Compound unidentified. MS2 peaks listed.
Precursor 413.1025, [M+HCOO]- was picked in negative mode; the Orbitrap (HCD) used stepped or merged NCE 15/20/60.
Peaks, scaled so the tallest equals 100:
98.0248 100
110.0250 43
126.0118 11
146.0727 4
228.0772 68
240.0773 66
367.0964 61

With [M+HCOO]- as the ion type, we get M = 413.1025 - 44.9982 = 368.1043.
Mass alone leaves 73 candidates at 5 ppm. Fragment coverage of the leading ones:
C14H14F2N6O4 -0.4 ppm, 100%
C19H17ClN4O2 +0.8 ppm, 100%
C12H17ClN10S -1.1 ppm, 100%
Fragment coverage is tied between C19H17ClN4O2 and C14H14F2N6O4; the assignment is C19H17ClN4O2 (+0.8 ppm, RDBE 13).
Explaining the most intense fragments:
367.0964 C19H16ClN4O2-, loss of formic acid from the adduct (CH2O2)
240.0773 C13H10N3O2-, loss of C7H8ClNO2
228.0772 C12H10N3O2-, loss of C8H8ClNO2
110.0250 C5H4NO2-, loss of C15H14ClN3O2
98.0248 C4H4NO2-, loss of C16H14ClN3O2
Thus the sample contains N-[(1H-1,3-benzodiazol-2-yl)methyl]-1-(4-chlorophenyl)-5-oxopyrrolidine-3-carboxamide (C19H17ClN4O2), drawn as C(=O)(NCc1nc2ccccc2[nH]1)C1CC(=O)N(c2ccc(Cl)cc2)C1.
